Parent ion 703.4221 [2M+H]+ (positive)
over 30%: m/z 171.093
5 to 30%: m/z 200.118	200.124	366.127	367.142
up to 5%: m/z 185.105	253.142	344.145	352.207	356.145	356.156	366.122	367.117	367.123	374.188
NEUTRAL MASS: 351.2059
FORMULA: C20H25N5O
PRECURSOR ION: C40H51N10O2+
GROUPS: secondary amine, benzene ring, pyrazole
SMILES: Cc1nn(-c2ccccc2)cc1CNCC1CCOC1c1cnn(C)c1
INSTRUMENT: Bruker timsTOF Pro 2
COLLISION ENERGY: 40 eV
